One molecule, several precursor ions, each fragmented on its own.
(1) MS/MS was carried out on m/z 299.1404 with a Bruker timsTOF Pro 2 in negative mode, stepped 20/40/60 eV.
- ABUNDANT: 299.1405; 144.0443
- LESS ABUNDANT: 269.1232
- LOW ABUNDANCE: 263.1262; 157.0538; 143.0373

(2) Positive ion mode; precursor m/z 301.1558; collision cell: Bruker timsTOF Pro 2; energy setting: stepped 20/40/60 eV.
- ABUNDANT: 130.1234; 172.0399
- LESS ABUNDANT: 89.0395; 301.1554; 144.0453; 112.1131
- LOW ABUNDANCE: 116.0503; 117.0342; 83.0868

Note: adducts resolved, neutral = 300.1477 from 299.1404 as [M-H]-; 300.1485 from 301.1558 as [M+H]+.
- What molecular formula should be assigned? C17H20N2O3
- Major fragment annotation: from the [M-H]- precursor, 144.0443 C9H6NO-
- Predicted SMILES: CC1CCN(C(=O)c2c[nH]c(=O)c3ccccc23)CC1CO
